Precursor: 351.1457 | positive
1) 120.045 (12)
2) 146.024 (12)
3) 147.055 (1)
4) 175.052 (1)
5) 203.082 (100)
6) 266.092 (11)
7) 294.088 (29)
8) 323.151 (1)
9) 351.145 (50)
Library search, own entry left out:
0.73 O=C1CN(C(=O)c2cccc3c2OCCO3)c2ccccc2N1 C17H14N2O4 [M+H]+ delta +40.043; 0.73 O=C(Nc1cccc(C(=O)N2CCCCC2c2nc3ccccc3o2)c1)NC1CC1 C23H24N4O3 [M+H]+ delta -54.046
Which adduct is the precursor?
[M+H]+
Determine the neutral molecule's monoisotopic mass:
350.1379
Formula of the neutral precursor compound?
C19H18N4O3
Give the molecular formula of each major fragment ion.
294.088 C16H12N3O3+, 266.092 C15H12N3O2+, 203.082 C11H11N2O2+, 146.024 C8H4NO2+, 120.045 C7H6NO+
Calc. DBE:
13
Putative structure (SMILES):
C(=O)(Nc1ccc(C(=O)N2CC(=O)Nc3ccccc32)cc1)NC1CC1
Which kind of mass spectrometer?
Bruker timsTOF Pro 2
Collision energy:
20 eV
Collision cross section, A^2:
189.0
